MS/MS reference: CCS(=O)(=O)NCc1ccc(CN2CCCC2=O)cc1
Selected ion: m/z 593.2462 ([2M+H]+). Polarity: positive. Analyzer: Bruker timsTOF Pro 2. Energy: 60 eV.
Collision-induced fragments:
91.055	8	C7H7+
98.061	6	C5H8NO+
105.071	4	C8H9+
118.065	33	C8H8N+
145.102	2	C11H13+
160.113	3	C11H14N+
176.108	3	C11H14NO+
188.107	100	C12H14NO+
212.075	4	C10H14NO2S+
